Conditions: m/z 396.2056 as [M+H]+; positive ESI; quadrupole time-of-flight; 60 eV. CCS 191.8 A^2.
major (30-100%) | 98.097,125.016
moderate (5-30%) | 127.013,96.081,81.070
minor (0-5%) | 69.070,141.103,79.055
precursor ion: C20H31ClN3O3+
fragments: 125.016 C7H6Cl+; 98.097 C6H12N+; 96.081 C6H10N+; 81.070 C6H9+; 69.070 C5H9+
diagnostic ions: 125.016 = chlorobenzyl
formula: C20H30ClN3O3
rdbe: 7
smiles: CC(C)C(NC(=O)N1CCCC(N(C)CC(=O)O)CC1)c1ccccc1Cl
